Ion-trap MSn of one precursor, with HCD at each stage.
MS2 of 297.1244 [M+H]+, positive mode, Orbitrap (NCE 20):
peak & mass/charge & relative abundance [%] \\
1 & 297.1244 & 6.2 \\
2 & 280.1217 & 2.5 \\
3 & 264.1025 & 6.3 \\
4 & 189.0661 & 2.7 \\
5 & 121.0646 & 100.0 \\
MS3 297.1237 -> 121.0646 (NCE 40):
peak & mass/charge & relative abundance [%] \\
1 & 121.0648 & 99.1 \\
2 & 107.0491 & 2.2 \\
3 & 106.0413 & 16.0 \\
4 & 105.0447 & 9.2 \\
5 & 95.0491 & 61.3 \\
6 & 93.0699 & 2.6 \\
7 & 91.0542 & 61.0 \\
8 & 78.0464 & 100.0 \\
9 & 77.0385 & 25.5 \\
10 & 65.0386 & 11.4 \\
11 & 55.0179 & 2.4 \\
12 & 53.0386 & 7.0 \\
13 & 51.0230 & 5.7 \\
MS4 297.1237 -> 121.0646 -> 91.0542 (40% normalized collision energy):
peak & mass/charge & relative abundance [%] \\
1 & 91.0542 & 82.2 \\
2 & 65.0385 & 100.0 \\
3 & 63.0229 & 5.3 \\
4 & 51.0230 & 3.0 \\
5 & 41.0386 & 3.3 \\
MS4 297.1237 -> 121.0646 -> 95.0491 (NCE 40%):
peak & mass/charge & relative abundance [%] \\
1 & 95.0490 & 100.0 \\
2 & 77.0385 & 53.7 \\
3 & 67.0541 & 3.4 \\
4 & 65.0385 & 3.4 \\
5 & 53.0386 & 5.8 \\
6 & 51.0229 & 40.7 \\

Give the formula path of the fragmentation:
C17H17N2O3+ -(C9H8N2O2)-> C8H9O+ -(CH2O)-> C7H7+
C17H17N2O3+ -(C9H8N2O2)-> C8H9O+ -(C2H2)-> C6H7O+
{"formula": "C17H16N2O3", "smiles": "COc1ccc(Cn2ccc3ccc(C(=O)NO)cc32)cc1"}
